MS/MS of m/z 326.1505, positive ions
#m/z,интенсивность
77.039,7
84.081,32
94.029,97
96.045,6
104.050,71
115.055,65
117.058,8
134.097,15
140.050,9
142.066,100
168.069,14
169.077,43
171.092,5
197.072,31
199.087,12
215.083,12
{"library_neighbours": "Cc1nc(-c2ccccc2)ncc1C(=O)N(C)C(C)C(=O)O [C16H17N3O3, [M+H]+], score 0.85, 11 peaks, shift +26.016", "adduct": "[M+H]+", "formula": "C18H19N3O3", "precursor_ion": "C18H20N3O3+", "smiles": "Cc1nc(-c2ccccc2)ncc1C(=O)N1CCCCC1C(=O)O", "instrument": "Bruker timsTOF Pro 2", "collision_energy": "60 eV", "ccs": "180.2"}
